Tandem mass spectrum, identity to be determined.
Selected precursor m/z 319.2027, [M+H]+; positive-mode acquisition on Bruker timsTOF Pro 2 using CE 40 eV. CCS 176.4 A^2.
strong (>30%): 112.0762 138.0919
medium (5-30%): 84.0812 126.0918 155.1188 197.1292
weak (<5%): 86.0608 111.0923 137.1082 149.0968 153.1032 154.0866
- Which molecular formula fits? C18H26N2O3
- Structure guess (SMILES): CC(=O)N1CCCC(C(=O)NCCOc2cc(C)cc(C)c2)C1
